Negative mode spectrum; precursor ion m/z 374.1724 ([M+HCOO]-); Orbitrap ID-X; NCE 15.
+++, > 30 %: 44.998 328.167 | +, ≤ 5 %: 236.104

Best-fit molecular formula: C18H23N3O3. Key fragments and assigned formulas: 328.167 C18H22N3O3-; 236.104 C11H14N3O3-. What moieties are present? amide; alcohol; benzene ring; imidazole. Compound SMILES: O=C(COCc1ccccc1)NC1CC(Cn2ccnc2)CC1O.
